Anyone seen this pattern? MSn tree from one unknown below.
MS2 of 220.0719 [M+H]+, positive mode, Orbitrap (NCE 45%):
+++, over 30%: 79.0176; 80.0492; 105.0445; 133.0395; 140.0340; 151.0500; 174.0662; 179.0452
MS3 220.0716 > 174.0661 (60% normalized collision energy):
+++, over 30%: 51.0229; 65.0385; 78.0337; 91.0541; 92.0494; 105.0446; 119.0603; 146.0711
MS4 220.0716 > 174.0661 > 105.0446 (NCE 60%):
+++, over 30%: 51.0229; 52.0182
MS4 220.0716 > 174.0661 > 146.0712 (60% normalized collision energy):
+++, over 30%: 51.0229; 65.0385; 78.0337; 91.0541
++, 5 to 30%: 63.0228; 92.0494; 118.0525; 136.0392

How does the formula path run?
C10H10N3O3+ -(CH2O2)-> C9H8N3O+ -(CO)-> C8H8N3+
Molecular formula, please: C10H9N3O3. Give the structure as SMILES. Cn1cc(-n2cc(C(=O)O)ccc2=O)cn1. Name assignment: 1-(1-methyl-1H-pyrazol-4-yl)-6-oxo-1,6-dihydropyridine-3-carboxylic acid.
